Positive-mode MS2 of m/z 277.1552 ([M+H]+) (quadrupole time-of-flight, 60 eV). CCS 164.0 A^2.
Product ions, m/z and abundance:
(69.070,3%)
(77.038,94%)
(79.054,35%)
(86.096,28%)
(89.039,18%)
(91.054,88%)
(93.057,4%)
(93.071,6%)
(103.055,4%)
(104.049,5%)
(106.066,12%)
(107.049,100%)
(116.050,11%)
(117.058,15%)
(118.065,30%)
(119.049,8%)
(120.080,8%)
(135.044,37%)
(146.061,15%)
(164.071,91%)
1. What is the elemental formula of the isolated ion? C15H21N2O3+
2. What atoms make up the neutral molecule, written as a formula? C15H20N2O3
3. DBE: 7
4. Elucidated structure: C(CNC(C)=O)C(=O)NC1(c2cccc(OC)c2)CC1
